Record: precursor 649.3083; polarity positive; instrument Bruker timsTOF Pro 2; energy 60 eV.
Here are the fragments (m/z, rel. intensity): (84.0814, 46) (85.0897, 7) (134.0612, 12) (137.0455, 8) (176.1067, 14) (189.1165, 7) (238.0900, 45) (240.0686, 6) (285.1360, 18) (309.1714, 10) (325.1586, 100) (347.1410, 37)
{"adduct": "[2M+H]+", "formula": "C16H24N2O3S", "groups": "amide, sulfonamide, benzene ring, piperidine", "name": "N-{[3-(piperidine-1-sulfonyl)phenyl]methyl}butanamide", "smiles": "CCCC(=O)NCc1cccc(S(=O)(=O)N2CCCCC2)c1"}
